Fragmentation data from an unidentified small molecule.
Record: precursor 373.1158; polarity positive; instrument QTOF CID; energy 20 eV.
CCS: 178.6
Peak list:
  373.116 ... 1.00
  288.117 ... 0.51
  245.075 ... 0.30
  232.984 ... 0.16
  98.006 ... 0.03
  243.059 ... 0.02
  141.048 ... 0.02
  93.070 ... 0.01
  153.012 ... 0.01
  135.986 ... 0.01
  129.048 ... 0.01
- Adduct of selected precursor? [M+H]+
- For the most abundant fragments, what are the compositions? 288.117 C15H18N3OS+; 245.075 C13H13N2OS+
- Peak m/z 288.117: C15H18N3OS+
- Precursor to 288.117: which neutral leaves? C3H3NS
- Elemental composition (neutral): C18H20N4OS2
- Structure, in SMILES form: CN(Cc1nccs1)C1CC12CCN(C(=O)c1sccc1C#N)CC2
